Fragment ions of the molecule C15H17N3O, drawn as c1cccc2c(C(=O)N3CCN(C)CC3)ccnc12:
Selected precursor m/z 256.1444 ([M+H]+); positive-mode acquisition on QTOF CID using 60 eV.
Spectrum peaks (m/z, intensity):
|mz|intensity|Annotation|
|-----|-----|-----|
|74.016|73||
|75.024|240||
|77.040|79|C6H5+|
|101.040|1000||
|102.035|23||
|128.050|670|C9H6N+|
|130.066|130|C9H8N+|
|143.074|25||
